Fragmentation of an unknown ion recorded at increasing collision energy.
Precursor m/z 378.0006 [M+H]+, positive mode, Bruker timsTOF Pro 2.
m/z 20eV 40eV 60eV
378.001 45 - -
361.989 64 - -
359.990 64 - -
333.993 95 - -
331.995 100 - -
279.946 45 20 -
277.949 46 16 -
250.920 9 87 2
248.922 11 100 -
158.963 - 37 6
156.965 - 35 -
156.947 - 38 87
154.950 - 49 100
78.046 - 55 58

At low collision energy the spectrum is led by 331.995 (C12H15BrNO3S+); at high energy, 154.950 (C6H4Br+) takes over.
What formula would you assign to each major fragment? 359.990 C13H15BrNO4S+, 331.995 C12H15BrNO3S+, 277.949 C8H9BrNO3S+, 248.922 C7H6BrO3S+, 156.965 C6H6Br+, 154.950 C6H4Br+, 78.046 C6H6+. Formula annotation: C13H16BrNO5S. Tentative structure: C1CN(S(=O)(=O)c2cc(Br)ccc2OC)CCC1C(=O)O.
